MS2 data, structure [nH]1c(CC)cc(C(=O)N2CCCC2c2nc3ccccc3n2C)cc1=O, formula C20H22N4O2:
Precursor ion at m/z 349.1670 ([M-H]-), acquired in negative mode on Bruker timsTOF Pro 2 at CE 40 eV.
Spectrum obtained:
+++, >30%: 122.0605 136.0757 164.0712 184.0882 198.0670 217.0980 227.0821 228.0907 321.1360 349.1675
++, 5-30%: 94.0664 121.0531 131.0606 198.1035 226.0966 291.0898
Ion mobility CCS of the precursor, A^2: 189.8
